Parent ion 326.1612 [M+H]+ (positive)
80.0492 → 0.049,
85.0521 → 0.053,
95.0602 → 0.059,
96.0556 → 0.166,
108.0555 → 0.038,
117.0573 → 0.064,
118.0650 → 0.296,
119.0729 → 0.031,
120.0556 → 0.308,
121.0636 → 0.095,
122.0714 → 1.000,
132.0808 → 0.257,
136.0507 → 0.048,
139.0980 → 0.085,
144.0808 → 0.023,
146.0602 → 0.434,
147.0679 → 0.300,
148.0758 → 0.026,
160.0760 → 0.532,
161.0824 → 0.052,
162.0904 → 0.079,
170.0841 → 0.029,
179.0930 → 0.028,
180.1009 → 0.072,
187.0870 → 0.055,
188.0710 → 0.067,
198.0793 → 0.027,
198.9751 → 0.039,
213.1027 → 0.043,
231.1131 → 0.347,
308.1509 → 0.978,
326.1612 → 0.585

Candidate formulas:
C17H19N5O2 (+0.1 ppm), C12H19F4N5O (+4.2 ppm), C16H23NO6 (+4.3 ppm); 16 CHNOPSFCl formulas within 5 ppm
Based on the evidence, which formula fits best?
C17H19N5O2
Formula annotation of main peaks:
308.1509 C17H18N5O+, 231.1131 C13H15N2O2+, 160.0760 C10H10NO+, 146.0602 C9H8NO+, 122.0714 C6H8N3+
What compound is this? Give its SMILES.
c12cccc(OCC(=O)NCCNc3ncccn3)c1ccn2C
Which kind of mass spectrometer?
Orbitrap ID-X
Which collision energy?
NCE 20/30/60 merged
